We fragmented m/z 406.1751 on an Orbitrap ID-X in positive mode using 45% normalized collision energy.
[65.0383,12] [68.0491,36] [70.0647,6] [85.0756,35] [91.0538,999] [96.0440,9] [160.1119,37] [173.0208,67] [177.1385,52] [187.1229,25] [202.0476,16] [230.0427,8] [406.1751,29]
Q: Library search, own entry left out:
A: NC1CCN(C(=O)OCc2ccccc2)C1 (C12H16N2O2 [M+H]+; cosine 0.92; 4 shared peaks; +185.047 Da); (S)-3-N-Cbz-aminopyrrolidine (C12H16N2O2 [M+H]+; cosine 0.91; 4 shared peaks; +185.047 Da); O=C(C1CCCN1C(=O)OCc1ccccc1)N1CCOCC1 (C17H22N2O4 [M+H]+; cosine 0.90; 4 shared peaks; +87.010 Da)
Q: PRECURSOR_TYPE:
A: [M+H]+
Q: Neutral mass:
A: 405.1664
Q: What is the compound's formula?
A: C21H22F3N3O2
Q: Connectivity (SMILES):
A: O=C(CNC(=O)c1cccc(C(F)(F)F)c1)NC1CCN(Cc2ccccc2)C1
